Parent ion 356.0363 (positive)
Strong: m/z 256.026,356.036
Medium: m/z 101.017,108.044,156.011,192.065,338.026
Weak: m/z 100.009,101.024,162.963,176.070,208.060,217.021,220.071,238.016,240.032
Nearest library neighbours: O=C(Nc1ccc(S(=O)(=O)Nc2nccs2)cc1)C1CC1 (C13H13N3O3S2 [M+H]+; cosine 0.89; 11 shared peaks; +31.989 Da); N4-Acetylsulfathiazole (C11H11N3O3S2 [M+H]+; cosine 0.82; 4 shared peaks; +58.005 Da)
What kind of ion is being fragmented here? [M+H]+
Neutral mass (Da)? 355.0297
Possible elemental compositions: C12H9N3O10 (+0.6 ppm), C13H13N3O5S2 (-1.8 ppm), C11H7F2N7O3S (-2.5 ppm), C12H11FN5O3PS (-3.9 ppm); 63 CHNOPSFCl formulas within 5 ppm
Formula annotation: C13H13N3O5S2
Identify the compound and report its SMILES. N(c1nccs1)S(=O)(=O)c1ccc(NC(=O)CCC(=O)O)cc1
Known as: succinylsulfathiazole
Instrument: Orbitrap ID-X
Collision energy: NCE 20
